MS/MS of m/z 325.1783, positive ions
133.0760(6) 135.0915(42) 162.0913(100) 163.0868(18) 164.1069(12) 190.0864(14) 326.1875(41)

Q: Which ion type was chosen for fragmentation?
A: [M]+
Q: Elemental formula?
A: C19H23N3O2
Q: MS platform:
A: Orbitrap ID-X
Q: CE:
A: NCE 30
